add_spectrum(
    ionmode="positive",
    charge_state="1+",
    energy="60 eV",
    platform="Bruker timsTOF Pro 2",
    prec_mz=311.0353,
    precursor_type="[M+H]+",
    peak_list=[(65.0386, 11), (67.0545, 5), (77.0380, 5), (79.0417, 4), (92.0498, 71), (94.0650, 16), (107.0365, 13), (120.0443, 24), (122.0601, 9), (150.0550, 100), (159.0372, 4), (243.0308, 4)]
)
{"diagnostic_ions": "77.0380 = phenyl", "formula": "C14H12Cl2N2O2", "groups": "amide, benzene ring, pyridine, aryl chloride", "smiles": "Cc1ccc(C(=O)Nc2ccc(Cl)c(Cl)c2)c(=O)n1C"}
